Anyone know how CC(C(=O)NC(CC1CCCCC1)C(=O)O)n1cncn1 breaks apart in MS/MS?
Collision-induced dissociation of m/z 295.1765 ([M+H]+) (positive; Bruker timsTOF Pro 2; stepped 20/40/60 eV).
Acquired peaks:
[70.041] 13 C2H4N3+ / [102.055] 12 C4H8NO2+ / [109.102] 10 C8H13+ / [126.128] 15 C8H16N+ / [141.077] 13 C5H9N4O+ / [198.149] 11 C11H20NO2+ / [249.171] 30 C13H21N4O+ / [295.177] 100 C14H23N4O3+
CCS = 178.4
